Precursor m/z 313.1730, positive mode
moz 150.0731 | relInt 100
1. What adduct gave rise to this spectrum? [M+H]+
2. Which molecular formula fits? C16H22F2N2O2
3. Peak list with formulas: 150.0731 C6H10F2NO+
4. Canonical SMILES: CCc1cc(NC(=O)C2COCCN2CC(F)F)ccc1C
5. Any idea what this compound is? 4-(2,2-difluoroethyl)-N-(3-ethyl-4-methylphenyl)morpholine-3-carboxamide
6. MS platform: Bruker timsTOF Pro 2
7. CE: 20 eV
8. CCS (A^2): 172.6
